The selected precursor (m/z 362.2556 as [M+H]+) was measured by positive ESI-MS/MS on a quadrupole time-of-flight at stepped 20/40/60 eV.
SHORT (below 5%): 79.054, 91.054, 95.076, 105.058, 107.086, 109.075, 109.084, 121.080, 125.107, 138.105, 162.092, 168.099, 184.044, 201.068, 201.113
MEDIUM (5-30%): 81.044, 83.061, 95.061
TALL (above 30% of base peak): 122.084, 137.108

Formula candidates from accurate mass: C19H31N5O2 (+1.5 ppm), C17H36N3O3P (-3.1 ppm), C16H35N5O2S (-7.8 ppm), C24H31N3 (-9.6 ppm); 14 CHNOPSFCl formulas within 10 ppm
Formula: C19H31N5O2
Best-matching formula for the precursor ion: C19H32N5O2+
Detected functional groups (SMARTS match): secondary amine, pyrazole
What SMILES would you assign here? CC(C)c1noc(C(NCc2c[nH]nc2C(C)(C)C)C2CCOCC2)n1
